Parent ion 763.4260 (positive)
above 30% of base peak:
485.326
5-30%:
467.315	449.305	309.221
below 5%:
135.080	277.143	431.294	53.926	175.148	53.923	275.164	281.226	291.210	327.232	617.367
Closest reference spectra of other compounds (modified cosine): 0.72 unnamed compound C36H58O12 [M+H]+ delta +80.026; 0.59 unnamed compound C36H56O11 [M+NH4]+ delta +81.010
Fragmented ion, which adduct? [M+H]+
What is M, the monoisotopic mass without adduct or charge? 762.4190
What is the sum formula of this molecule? C41H62O13
Main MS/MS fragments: 485.326 C30H45O5+, 467.315 C30H43O4+, 449.305 C30H41O3+, 309.221 C22H29O+, 277.143 C16H21O4+, 135.080 C9H11O+
Precursor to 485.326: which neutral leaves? C11H18O8
Identify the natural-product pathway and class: Terpenoids > Triterpenoids > Cucurbitane triterpenoids
Candidate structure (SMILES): CC(C)C1=CC(=O)C(C)(C2C(O)CC3(C)C4CC=C5C(CCC(OC6OCC(O)C(O)C6OC6OC(C)C(O)C(O)C6O)C5(C)C)C4(C)C(=O)CC23C)O1
What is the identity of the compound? Picfeltarraenin IA
Which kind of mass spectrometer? Orbitrap ID-X
Collision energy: 20% (normalized)
